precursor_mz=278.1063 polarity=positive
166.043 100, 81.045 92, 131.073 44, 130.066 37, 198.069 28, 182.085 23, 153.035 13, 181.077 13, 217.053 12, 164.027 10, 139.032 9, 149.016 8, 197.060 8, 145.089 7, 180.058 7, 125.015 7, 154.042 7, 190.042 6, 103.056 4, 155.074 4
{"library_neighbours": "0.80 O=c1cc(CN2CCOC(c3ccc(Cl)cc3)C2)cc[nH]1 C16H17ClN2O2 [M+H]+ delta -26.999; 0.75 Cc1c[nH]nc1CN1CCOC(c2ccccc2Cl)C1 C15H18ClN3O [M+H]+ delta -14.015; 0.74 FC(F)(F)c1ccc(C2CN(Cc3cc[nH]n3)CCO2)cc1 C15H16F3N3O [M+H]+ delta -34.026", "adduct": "[M+H]+", "neutral_mass": "277.0982", "formula": "C14H16ClN3O", "fragments": "166.043 C9H9ClN+, 131.073 C9H9N+, 81.045 C4H5N2+", "smiles": "c1cc(Cl)ccc1C1CN(Cc2ccn[nH]2)CCO1", "name": "2-(4-chlorophenyl)-4-[(1H-pyrazol-5-yl)methyl]morpholine", "instrument": "Bruker timsTOF Pro 2", "collision_energy": "40 eV", "ccs": "165.5"}
